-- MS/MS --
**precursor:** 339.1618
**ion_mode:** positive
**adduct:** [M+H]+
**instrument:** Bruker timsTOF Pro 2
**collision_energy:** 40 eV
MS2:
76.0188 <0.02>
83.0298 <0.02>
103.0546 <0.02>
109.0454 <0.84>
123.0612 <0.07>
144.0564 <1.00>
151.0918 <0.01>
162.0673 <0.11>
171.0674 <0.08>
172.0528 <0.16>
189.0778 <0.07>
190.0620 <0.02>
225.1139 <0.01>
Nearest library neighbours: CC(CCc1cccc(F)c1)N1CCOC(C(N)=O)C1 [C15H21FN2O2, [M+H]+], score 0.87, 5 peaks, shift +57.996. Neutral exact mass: 338.1543. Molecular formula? C19H19FN4O. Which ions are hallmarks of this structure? 109.0454 = fluorobenzyl. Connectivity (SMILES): CC(C)(CNC(=O)c1cc(-n2cccn2)ccn1)c1ccc(F)cc1.
